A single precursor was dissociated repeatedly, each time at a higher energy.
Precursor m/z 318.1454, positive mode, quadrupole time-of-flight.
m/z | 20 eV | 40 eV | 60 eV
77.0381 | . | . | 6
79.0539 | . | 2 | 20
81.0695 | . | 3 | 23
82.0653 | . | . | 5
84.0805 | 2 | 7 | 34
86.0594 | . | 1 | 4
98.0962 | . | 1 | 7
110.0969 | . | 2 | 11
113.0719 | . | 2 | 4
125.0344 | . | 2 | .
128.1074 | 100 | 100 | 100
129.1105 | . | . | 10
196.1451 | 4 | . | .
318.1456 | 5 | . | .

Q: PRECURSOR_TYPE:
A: [M+H]+
Q: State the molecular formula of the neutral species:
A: C16H19N3O4
Q: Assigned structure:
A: OCC1CCCCN1Cc1nc(-c2ccc3c(c2)OCO3)no1
